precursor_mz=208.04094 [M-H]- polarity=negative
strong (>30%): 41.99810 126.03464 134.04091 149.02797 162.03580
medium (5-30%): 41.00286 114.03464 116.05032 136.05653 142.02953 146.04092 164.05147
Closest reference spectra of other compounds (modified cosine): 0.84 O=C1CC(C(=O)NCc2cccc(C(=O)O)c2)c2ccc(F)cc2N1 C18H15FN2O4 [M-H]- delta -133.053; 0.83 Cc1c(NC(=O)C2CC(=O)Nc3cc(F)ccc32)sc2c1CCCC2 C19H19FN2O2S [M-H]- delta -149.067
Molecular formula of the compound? C10H8FNO3
Peak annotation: 162.03580 C9H5FNO-, 149.02797 C8H4FNO-, 134.04091 C8H5FN-, 126.03464 C9H4N-, 41.99810 CNO-
Which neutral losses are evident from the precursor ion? CH2O2 (formic acid (or H2O + CO)) to 162.03580
Annotated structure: O=C1CC(C(=O)O)c2ccc(F)cc2N1
Instrument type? Orbitrap ID-X
Which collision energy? 60% (normalized)
